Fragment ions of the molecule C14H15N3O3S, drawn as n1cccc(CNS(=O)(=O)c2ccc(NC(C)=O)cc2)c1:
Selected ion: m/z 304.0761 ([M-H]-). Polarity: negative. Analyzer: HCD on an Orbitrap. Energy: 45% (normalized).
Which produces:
MINOR: m/z 94.0294	119.0608	133.0404	150.0553	171.0223 [C6H7N2O2S-]
INTERMEDIATE: m/z 63.9619 [O2S-]	92.0500 [C6H6N-]	122.0242	133.0526 [C8H7NO-]	148.0634	149.0474	161.0712	197.0017 [C7H5N2O3S-]	198.0221 [C8H8NO3S-]	304.0753 [C14H14N3O3S-]
DOMINANT: m/z 64.9697 [HO2S-]	134.0605 [C8H8NO-]
